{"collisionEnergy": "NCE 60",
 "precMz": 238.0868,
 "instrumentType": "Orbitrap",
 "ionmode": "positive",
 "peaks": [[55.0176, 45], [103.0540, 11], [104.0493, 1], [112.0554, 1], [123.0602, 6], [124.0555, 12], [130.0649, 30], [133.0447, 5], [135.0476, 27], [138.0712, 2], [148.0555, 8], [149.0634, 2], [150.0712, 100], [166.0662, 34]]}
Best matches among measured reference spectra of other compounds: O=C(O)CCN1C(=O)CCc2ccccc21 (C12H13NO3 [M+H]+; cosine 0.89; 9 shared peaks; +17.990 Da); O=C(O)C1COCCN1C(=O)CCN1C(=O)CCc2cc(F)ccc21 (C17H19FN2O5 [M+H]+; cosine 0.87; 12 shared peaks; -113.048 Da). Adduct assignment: [M+H]+. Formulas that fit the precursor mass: C7H13ClFN5O (+1.1 ppm), C9H17Cl2N3 (-1.8 ppm), C6H13FN5O2P (+1.8 ppm), C12H12FNO3 (-2.5 ppm); 8 CHNOPSFCl formulas within 5 ppm. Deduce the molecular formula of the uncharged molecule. C12H12FNO3. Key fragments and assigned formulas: 166.0662 C9H9FNO+; 150.0712 C9H9FN+; 55.0176 C3H3O+. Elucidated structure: O=C(O)CCN1C(=O)CCc2cc(F)ccc21.
